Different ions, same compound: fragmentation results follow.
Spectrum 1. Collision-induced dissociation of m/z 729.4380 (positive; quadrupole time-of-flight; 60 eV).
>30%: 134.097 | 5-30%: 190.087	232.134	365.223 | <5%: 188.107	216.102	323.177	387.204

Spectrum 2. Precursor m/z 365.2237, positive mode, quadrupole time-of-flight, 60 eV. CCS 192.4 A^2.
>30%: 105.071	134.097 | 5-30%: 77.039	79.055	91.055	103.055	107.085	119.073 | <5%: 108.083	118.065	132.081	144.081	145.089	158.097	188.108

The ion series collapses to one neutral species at 364.2154 from 729.4380 as [2M+H]+; 364.2164 from 365.2237 as [M+H]+.
FORMULA	C23H28N2O2
FRAGMENTS	from the [M+H]+ precursor, 134.097 C9H12N+; 105.071 C8H9+; 103.055 C8H7+; 91.055 C7H7+; 77.039 C6H5+
SMILES	Cc1cccc(N2CC(C(=O)Nc3c(C)cccc3C(C)C)CC2=O)c1C
NAME	1-(2,3-dimethylphenyl)-N-[2-methyl-6-(propan-2-yl)phenyl]-5-oxopyrrolidine-3-carboxamide
